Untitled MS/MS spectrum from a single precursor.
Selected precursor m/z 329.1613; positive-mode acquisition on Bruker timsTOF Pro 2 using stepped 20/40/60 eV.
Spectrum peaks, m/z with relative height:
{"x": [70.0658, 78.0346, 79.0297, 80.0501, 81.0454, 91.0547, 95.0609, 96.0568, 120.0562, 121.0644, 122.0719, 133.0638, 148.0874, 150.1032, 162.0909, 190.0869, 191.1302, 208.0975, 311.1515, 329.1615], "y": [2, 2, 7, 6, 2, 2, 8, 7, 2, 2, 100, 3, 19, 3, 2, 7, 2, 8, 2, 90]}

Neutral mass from [M+H]+: 329.1613 - 1.0073 = 328.1540 Da.
Considering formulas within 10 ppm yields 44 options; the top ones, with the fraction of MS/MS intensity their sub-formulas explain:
C10H20N10OS -0.6 ppm, 100%
C17H20N4O3 +1.5 ppm, 100%
C14H21FN4O4 -2.0 ppm, 100%
C15H25N2O4P -3.6 ppm, 100%
C12H21ClN8O +4.1 ppm, 100%
Parsimony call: C17H20N4O3 (+1.5 ppm, RDBE 10) beats C10H20N10OS, which covers the fragments equally but needs more heteroatom kinds.
Proposed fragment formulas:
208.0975 C11H14NO3+, loss of C6H7N3
148.0874 C8H10N3+, loss of C9H11NO3
122.0719 C6H8N3+, loss of C11H13NO3
96.0568 C4H6N3+, loss of C13H15NO3
95.0609 C5H7N2+, loss of C12H14N2O3
Each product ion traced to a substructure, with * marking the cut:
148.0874 *CCN(CC*)c1ncccn1
96.0568 *N(*)c1ncccn1
95.0609 *CN1CCN(*)CC1
Pretty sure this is O=C(O)c1cccc(OCCN2CCN(c3ncccn3)CC2)c1 - formula checks out as C17H20N4O3.
